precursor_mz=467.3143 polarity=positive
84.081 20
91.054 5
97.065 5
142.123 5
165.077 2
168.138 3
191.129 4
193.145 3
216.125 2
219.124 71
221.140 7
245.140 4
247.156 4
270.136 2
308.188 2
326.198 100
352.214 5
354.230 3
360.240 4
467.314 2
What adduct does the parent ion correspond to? [M+H]+. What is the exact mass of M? 466.3056. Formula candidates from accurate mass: C20H40F2N6O4 (-1.9 ppm), C26H38N6O2 (+3.0 ppm), C22H43FN2O7 (+3.4 ppm), C24H48Cl2N2O2 (-4.8 ppm), C25H48ClFO2S (+4.9 ppm); 36 CHNOPSFCl formulas within 5 ppm. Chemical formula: C26H38N6O2. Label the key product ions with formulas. 326.198 C18H24N5O+; 221.140 C11H17N4O+; 219.124 C11H15N4O+; 142.123 C8H16NO+; 84.081 C5H10N+. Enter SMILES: CC(C)CNc1nc(N2CCN(CC3CCCOC3)CC2)ncc1C(=O)NCc1ccccc1. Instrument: Orbitrap ID-X. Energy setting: NCE 45%.
